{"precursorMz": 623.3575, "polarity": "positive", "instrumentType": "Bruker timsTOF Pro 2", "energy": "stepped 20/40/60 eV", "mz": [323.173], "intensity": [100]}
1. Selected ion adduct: [2M+Na]+
2. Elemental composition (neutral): C18H24N2O2
3. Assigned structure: Cc1ccc2c(c1)CN(C(=O)CN1CCCC1=O)C(C)(C)C2
